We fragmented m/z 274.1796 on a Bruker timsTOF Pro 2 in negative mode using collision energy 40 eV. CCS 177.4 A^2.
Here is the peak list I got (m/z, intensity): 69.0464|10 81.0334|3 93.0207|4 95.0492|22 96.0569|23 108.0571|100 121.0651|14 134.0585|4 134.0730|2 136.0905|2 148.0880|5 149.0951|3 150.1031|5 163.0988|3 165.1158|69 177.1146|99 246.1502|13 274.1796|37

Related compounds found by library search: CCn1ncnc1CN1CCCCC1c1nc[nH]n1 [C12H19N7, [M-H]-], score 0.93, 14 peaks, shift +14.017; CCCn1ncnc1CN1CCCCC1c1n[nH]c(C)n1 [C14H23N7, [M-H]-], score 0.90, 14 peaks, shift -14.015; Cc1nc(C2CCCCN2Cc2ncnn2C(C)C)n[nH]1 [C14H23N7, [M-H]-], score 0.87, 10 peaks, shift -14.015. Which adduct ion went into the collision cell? [M-H]-. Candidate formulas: C12H26ClN5 (-2.9 ppm), C13H21N7 (+3.8 ppm), C12H25N3O4 (+8.6 ppm); 7 CHNOPSFCl formulas within 10 ppm. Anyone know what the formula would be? C13H21N7. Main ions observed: 246.1502 C11H16N7-; 177.1146 C9H13N4-; 165.1158 C8H13N4-; 148.0880 C8H10N3-; 121.0651 C6H7N3-; 108.0571 C5H6N3-; 96.0569 C4H6N3-; 95.0492 C4H5N3-. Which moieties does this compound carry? tertiary amine, piperidine. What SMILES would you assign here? c1(C2CCCCN2Cc2ncnn2CC)n[nH]c(C)n1.
